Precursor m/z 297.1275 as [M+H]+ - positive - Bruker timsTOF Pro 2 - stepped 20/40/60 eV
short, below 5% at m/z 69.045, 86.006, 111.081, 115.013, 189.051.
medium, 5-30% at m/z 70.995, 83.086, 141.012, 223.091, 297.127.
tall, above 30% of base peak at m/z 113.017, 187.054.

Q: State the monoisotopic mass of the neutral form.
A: 296.1195
Q: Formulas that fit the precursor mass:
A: C12H14F2N6O (+1.7 ppm), C14H20N2O3S (+2.6 ppm), C15H13FN6 (+5.6 ppm); 32 CHNOPSFCl formulas within 10 ppm
Q: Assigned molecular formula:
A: C14H20N2O3S
Q: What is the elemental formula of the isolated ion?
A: C14H21N2O3S+
Q: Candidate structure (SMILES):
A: CCOC(=O)Cc1csc(NC(=O)CC2CCCC2)n1
